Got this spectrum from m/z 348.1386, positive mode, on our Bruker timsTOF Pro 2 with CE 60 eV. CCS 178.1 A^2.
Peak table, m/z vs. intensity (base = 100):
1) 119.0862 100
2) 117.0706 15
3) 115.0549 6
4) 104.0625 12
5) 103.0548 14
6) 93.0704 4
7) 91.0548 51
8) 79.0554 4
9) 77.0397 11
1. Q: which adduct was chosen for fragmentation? [M+H]+
2. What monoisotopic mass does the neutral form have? 347.1304
3. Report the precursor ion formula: C17H22N3O3S+
4. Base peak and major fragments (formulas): 119.0862 C9H11+; 117.0706 C9H9+; 91.0548 C7H7+
5. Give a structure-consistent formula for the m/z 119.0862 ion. C9H11+
6. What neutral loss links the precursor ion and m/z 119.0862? C8H11N3O3S
7. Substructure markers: 91.0548 = benzyl/tropylium, 77.0397 = phenyl
8. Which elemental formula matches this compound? C17H21N3O3S
9. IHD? 9
10. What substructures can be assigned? urea; benzene ring; pyridine
11. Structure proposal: Cc1cccc(C)c1CN(C)C(=O)Nc1cc(S(C)(=O)=O)ccn1
12. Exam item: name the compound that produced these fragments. 3-[(2,6-dimethylphenyl)methyl]-1-(4-methanesulfonylpyridin-2-yl)-3-methylurea
